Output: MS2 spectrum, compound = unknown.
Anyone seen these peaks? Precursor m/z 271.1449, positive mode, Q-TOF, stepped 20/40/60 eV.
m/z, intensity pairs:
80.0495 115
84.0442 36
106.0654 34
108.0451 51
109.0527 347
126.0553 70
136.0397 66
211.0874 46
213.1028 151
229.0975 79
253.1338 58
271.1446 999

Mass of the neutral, [M+H]+ basis: 271.1449 - 1.0073 = 270.1376 Da
Mass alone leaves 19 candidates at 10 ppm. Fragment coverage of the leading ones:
C13H19FN2O3 -1.3 ppm, 74%
C16H18N2O2 +2.9 ppm, 100%
C11H19ClN6 +6.1 ppm, 78%
C9H15FN8O +8.7 ppm, 87%
Given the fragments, C16H18N2O2 is the most plausible formula (+2.9 ppm; RDBE 9).
Fragment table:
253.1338 C16H17N2O+, loss of water (H2O)
229.0975 C13H13N2O2+, loss of propene (C3H6)
213.1028 C13H13N2O+, loss of C3H6O
136.0397 C7H6NO2+, loss of C9H13N
109.0527 C6H7NO+, loss of C10H12NO
108.0451 C6H6NO+, loss of C10H13NO
80.0495 C5H6N+, loss of C11H13NO2
All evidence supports C16H18N2O2 with the connectivity CCCc1ccccc1NC(=O)c1ccn(C)c(=O)c1.
